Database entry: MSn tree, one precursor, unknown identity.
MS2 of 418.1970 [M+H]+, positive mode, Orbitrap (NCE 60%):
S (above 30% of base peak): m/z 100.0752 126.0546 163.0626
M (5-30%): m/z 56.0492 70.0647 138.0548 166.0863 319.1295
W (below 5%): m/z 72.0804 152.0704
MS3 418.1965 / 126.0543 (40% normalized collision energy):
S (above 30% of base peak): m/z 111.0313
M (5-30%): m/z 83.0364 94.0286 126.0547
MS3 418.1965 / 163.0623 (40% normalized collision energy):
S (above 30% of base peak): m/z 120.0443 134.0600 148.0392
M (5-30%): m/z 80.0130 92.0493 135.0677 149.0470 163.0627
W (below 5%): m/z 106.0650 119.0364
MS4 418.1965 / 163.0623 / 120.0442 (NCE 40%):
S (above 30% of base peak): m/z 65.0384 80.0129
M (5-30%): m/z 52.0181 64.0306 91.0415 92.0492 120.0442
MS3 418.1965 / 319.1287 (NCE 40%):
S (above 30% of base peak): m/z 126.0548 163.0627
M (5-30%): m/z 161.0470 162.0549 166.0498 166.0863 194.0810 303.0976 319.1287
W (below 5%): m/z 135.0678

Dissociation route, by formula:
C21H28N3O6+, minus C15H20N2O4 gives C6H8NO2+
C21H28N3O6+, minus C12H19N2O4 gives C9H9NO2+, minus C2H3O gives C7H6NO+
C21H28N3O6+, minus C5H9NO gives C16H19N2O5+
- Which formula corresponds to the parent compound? C21H27N3O6
- Candidate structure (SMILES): c1(OC)cn(CC(=O)Nc2ccc(OC)c(OC)c2)c(CN2CCOCC2)cc1=O
